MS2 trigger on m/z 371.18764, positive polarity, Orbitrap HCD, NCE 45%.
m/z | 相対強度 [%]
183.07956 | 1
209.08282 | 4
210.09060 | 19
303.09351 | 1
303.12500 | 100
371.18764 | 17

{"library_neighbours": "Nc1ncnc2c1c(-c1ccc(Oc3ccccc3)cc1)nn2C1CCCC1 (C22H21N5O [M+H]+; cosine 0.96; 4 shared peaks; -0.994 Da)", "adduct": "[M+H]+", "neutral_mass": "370.1794", "candidate_formulas": "C10H21F3N10O2 (+0.7 ppm), C12H27FN6O4S (+1.4 ppm), C23H22N4O (+2.7 ppm), C19H27FO6 (+3.2 ppm), C18H28FN2O3P (-4.8 ppm); 32 CHNOPSFCl formulas within 5 ppm", "formula": "C23H22N4O", "class": "Benzenoids > Benzene and substituted derivatives > Diphenylethers", "groups": "benzene ring, pyrimidine", "smiles": "Nc1ncnc2c1c(-c1ccc(Oc3ccccc3)cc1)cn2C1CCCC1"}
